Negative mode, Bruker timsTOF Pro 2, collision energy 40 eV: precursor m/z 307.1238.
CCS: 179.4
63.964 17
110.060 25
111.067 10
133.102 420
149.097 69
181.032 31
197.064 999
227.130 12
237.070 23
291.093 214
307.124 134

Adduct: [M-H]-
Candidate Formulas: C14H20N4O2S (+1.2 ppm), C11H21FN4O3S (-2.5 ppm), C12H22FN2O4P (+3.1 ppm), C11H22Cl2N6 (+9.0 ppm), C14H25FO2S2 (+10.0 ppm); 35 CHNOPSFCl formulas within 10 ppm
Formula: C14H20N4O2S
Name: 4-tert-butyl-N-(3-ethyl-1H-1,2,4-triazol-5-yl)benzene-1-sulfonamide
Smiles: CCc1n[nH]c(NS(=O)(=O)c2ccc(C(C)(C)C)cc2)n1
